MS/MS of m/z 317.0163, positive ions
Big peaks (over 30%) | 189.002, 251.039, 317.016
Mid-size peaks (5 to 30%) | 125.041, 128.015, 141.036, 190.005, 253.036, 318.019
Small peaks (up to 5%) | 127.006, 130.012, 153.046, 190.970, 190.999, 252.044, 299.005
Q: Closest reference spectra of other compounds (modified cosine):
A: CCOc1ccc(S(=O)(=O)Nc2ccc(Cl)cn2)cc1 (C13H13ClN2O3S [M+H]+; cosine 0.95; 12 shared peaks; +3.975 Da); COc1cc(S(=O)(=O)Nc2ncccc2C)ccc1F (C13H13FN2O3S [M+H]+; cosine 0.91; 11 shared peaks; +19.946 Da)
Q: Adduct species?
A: [M+H]+
Q: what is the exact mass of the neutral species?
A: 316.0085
Q: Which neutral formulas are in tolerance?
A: C12H10ClFN2O3S (+1.8 ppm), C12H13Cl2F3S (+7.3 ppm), C10H10Cl2N6S (+8.1 ppm); 96 CHNOPSFCl formulas within 10 ppm
Q: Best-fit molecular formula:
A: C12H10ClFN2O3S
Q: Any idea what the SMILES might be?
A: COc1cc(S(=O)(=O)Nc2ccc(Cl)cn2)ccc1F
Q: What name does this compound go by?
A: N-(5-chloropyridin-2-yl)-4-fluoro-3-methoxybenzene-1-sulfonamide
Q: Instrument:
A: Bruker timsTOF Pro 2
Q: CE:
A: 20 eV
Q: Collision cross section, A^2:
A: 167.4
